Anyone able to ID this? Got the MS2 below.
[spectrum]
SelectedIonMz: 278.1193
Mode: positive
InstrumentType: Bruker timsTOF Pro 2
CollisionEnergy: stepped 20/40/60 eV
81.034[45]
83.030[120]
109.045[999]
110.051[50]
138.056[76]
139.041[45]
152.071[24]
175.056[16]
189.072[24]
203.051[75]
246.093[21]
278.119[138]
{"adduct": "[M+H]+", "formula": "C15H16FNO3", "smiles": "COCc1ccc(C(=O)N(C)Cc2ccc(F)cc2)o1"}
